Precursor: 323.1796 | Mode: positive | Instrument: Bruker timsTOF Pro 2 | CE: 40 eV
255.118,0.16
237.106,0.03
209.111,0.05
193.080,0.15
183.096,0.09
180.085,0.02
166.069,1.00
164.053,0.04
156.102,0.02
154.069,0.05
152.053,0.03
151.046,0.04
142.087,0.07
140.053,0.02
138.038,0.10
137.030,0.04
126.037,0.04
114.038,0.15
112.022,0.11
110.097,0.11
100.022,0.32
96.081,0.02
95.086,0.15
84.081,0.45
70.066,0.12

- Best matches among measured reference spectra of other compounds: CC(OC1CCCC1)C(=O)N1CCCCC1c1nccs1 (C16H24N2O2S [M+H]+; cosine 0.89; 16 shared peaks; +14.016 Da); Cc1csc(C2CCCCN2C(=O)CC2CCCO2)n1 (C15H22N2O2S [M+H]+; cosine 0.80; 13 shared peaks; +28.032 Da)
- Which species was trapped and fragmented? [M+H]+
- Mass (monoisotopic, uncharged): 322.1715
- Formula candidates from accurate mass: C12H21F3N6O (-1.8 ppm), C15H20F2N6 (+1.8 ppm), C17H26N2O2S (+2.6 ppm), C9H22F4N6O2 (-5.3 ppm); 29 CHNOPSFCl formulas within 10 ppm
- Determine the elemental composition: C17H26N2O2S
- Can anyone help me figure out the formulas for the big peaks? 255.118 C12H19N2O2S+, 166.069 C9H12NS+, 114.038 C5H8NS+, 100.022 C4H6NS+, 84.081 C5H10N+
- Does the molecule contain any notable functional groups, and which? amide, piperidine, thiazole
- Putative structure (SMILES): Cc1csc(C2CCCCN2C(=O)C(C)OC2CCCC2)n1
- Exam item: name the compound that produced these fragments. 2-(cyclopentyloxy)-1-[2-(4-methyl-1,3-thiazol-2-yl)piperidin-1-yl]propan-1-one
